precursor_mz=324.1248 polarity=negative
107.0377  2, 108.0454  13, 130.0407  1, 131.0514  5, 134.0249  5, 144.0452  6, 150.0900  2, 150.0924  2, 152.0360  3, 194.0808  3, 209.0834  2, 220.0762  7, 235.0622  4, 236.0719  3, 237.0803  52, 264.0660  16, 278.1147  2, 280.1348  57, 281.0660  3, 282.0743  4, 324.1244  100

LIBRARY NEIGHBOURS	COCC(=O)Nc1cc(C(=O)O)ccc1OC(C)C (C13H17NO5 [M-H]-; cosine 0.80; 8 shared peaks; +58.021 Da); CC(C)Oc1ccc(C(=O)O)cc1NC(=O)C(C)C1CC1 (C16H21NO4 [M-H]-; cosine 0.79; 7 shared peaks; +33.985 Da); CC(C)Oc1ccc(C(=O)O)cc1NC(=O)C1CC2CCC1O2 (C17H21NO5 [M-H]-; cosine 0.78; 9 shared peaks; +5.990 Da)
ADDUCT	[M-H]-
FORMULA	C19H19NO4
NAME	3-{bicyclo[4.2.0]octa-1,3,5-triene-7-amido}-4-(propan-2-yloxy)benzoic acid
SMILES	CC(C)Oc1ccc(C(=O)O)cc1NC(=O)C1Cc2ccccc21
INSTRUMENT	Bruker timsTOF Pro 2
COLLISION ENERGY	20 eV
CCS	185.5
